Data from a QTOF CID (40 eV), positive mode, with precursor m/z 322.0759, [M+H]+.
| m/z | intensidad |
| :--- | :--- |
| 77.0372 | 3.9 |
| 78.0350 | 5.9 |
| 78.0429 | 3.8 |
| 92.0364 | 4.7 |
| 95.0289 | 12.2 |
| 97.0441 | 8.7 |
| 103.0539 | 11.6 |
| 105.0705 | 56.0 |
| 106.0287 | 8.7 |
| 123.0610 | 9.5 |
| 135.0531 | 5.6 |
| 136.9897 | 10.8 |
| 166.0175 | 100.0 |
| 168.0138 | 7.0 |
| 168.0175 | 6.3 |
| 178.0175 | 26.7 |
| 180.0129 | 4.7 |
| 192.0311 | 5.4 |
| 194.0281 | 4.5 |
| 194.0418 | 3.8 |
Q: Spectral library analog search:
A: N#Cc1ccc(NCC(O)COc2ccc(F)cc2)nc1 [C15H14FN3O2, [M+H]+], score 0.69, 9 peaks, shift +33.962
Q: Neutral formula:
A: C15H13ClFN3O2
Q: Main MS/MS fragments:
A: 136.9897 C6H2ClN2+, 103.0539 C8H7+, 95.0289 C6H4F+
Q: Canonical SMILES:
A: N#Cc1cnc(NCC(O)COc2ccc(F)cc2)c(Cl)c1
Q: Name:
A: 5-chloro-6-{[3-(4-fluorophenoxy)-2-hydroxypropyl]amino}pyridine-3-carbonitrile
